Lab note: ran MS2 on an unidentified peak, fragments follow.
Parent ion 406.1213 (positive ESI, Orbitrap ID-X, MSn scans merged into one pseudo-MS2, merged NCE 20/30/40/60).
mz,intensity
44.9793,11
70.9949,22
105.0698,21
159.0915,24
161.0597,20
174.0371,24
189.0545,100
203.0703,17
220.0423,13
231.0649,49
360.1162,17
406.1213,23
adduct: [M+H]+
formula: C22H19N3O3S
class: Organic acids and derivatives > Carboxylic acids and derivatives
smiles: O=C(Cc1csc(-c2ccccc2)n1)NC(Cc1c[nH]c2ccccc12)C(=O)O
name: (2R)-3-(1H-indol-3-yl)-2-[2-(2-phenyl-1,3-thiazol-4-yl)acetamido]propanoic acid
